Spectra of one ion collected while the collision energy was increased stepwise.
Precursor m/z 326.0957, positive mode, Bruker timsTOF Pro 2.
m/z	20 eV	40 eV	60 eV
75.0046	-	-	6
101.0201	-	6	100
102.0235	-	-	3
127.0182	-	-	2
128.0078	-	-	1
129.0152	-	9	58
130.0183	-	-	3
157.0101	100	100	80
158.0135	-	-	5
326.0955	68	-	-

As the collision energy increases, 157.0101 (C7H3F2O2+) gives way to 101.0201 (C5H3F2+) as the dominant ion.
adduct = [M+H]+
fragments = 157.0101 C7H3F2O2+, 129.0152 C6H3F2O+, 101.0201 C5H3F2+
formula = C14H13F2N3O4
smiles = C1CN(C(=O)c2ccc(F)c(O)c2F)CCC1c1n[nH]c(=O)o1
